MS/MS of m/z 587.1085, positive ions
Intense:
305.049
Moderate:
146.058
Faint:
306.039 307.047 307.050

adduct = [2M+Na]+
formula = C11H11FN4O2S
instrument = Bruker timsTOF Pro 2
collision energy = 20/40/60 eV combined
ccs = 225.4
